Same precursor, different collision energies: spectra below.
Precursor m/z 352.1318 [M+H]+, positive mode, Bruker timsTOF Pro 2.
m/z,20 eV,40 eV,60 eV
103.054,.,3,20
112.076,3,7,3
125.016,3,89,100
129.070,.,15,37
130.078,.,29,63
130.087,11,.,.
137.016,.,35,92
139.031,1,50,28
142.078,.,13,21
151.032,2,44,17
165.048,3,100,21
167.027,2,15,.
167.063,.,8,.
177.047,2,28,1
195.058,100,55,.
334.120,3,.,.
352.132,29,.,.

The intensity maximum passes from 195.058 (C11H12ClO+) at low energy to 125.016 (C7H6Cl+) at high energy.
Determine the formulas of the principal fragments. 195.058 C11H12ClO+, 177.047 C11H10Cl+, 167.027 C9H8ClO+, 165.048 C10H10Cl+, 151.032 C9H8Cl+, 142.078 C11H10+, 139.031 C8H8Cl+, 137.016 C8H6Cl+
Give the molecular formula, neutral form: C18H22ClNO4
Common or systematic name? 1-[4-(4-chlorophenyl)oxane-4-carbonyl]piperidine-3-carboxylic acid
Any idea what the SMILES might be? c1cc(C2(C(=O)N3CCCC(C(=O)O)C3)CCOCC2)ccc1Cl
